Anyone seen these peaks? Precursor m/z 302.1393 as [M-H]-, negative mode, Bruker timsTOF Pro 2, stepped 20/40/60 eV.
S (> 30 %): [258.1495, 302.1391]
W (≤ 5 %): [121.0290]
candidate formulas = C17H21NO4 (-1.6 ppm), C7H23Cl2N9 (+4.1 ppm), C12H24F3NO2S (-4.6 ppm), C15H20F3NO2 (+6.5 ppm); 24 CHNOPSFCl formulas within 10 ppm
formula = C17H21NO4
fragments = 258.1495 C16H20NO2-
smiles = CC1N(C(=O)c2ccc(C(=O)O)cc2)CCC12CCOCC2
name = 4-{1-methyl-8-oxa-2-azaspiro[4.5]decane-2-carbonyl}benzoic acid
